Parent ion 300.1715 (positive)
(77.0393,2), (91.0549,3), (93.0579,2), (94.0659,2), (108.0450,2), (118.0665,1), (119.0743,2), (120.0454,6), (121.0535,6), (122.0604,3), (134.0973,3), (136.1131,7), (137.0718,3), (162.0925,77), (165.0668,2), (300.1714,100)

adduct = [M+H]+
formula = C17H21N3O2
precursor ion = C17H22N3O2+
smiles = COc1cnccc1CNC(=O)c1cc(C)n(C2CC2)c1C
instrument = Bruker timsTOF Pro 2
collision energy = 20/40/60 eV combined
ccs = 180.9
